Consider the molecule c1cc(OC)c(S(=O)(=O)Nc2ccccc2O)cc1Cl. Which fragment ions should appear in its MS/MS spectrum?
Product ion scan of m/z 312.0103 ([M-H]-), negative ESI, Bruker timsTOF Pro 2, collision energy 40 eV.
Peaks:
strong (>30%): 111.001 [C6H4Cl-]
medium (5-30%): 141.011 [C7H6ClO-] 204.973 [C7H6ClO3S-]
Ion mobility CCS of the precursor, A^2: 162.0
